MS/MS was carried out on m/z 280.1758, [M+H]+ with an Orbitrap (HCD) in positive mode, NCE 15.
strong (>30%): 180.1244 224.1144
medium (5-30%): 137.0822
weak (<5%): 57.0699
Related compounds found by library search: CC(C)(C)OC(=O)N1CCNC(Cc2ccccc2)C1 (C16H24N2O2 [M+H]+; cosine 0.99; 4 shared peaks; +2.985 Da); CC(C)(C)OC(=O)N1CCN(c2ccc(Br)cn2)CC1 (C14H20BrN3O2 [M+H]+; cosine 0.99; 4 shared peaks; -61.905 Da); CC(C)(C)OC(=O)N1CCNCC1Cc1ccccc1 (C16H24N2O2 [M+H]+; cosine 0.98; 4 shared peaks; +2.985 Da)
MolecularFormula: C13H21N5O2
SMILES: n1cc(N)cnc1N1CCN(C(=O)OC(C)(C)C)CC1
Proper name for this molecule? tert-butyl 4-(5-aminopyrimidin-2-yl)piperazine-1-carboxylate
